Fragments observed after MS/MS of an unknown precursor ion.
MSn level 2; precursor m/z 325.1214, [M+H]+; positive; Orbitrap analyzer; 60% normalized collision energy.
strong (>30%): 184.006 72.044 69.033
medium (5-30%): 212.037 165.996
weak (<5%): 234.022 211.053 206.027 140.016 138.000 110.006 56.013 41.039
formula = C15H20N2O4S
smiles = CCOC(=O)c1c(NC(=O)C2CC2)sc(C(=O)N(C)C)c1C
